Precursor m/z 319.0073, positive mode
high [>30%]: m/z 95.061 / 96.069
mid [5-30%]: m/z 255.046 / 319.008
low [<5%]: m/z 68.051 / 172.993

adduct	[M+H]+
candidate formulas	C12H12Cl2N2O2S (+1.2 ppm), C6H6F4N6OS2 (+6.2 ppm), C12H7N4O3PS (+7.5 ppm); 91 CHNOPSFCl formulas within 10 ppm
formula	C12H12Cl2N2O2S
fragments	96.069 C5H8N2+, 95.061 C5H7N2+
name	5-{[(2,6-dichlorophenyl)methanesulfonyl]methyl}-1-methyl-1H-pyrazole
smiles	Cn1nccc1CS(=O)(=O)Cc1c(Cl)cccc1Cl
instrument	Bruker timsTOF Pro 2
collision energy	stepped 20/40/60 eV
ccs	166.6
